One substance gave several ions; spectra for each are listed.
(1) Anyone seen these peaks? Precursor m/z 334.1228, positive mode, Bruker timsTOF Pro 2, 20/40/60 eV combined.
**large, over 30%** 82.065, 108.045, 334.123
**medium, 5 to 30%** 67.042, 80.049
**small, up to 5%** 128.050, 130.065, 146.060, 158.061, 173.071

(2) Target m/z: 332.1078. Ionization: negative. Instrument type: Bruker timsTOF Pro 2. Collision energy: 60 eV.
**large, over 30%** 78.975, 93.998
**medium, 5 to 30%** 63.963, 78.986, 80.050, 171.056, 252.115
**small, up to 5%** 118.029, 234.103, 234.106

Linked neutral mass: 333.1155 from 334.1228 as [M+H]+; 333.1151 from 332.1078 as [M-H]-
Empirical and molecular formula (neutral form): C16H19N3O3S
Annotated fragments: from the [M-H]- precursor, 252.115 C15H14N3O-, 171.056 C10H7N2O-, 93.998 CH4NO2S-, 78.986 CH3O2S-, 78.975 HNO2S-
Connectivity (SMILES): Cn1cccc1C(=O)Nc1cccc2c1CCN(S(C)(=O)=O)C2
